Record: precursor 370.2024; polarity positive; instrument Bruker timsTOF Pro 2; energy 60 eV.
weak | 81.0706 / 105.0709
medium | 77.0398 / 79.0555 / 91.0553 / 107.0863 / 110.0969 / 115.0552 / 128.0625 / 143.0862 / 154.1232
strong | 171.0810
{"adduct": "[M+H]+", "neutral_mass": "369.1940", "precursor_ion": "C22H28NO4+", "fragments": "171.0810 C12H11O+, 154.1232 C9H16NO+, 128.0625 C10H8+, 115.0552 C9H7+, 91.0553 C7H7+", "diagnostic_ions": "91.0553 = benzyl/tropylium; 77.0398 = phenyl", "formula": "C22H27NO4", "rdbe": "10", "groups": "amide; alcohol; benzene ring; piperidine; furan", "smiles": "O=C(Cc1coc2cc3c(cc12)CCC3)N1CC(O)CC2(CCOCC2)C1", "name": "1-{4-hydroxy-9-oxa-2-azaspiro[5.5]undecan-2-yl}-2-{5H,6H,7H-indeno[5,6-b]furan-3-yl}ethan-1-one"}
